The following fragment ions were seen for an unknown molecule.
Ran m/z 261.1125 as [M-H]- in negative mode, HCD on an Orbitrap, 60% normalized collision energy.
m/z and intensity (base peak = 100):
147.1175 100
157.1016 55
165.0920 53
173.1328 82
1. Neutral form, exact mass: 262.1205
2. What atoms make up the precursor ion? C15H17O4-
3. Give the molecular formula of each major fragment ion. 173.1328 C13H17-; 165.0920 C10H13O2-; 157.1016 C12H13-; 147.1175 C11H15-
4. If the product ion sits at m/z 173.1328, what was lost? C2O4
5. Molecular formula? C15H18O4
6. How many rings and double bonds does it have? 7
7. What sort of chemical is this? Terpene lactones
8. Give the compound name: pentalenolactone E
9. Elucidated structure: C=C1C(=O)OCC2C(C(=O)O)=CC3CC(C)(C)CC132
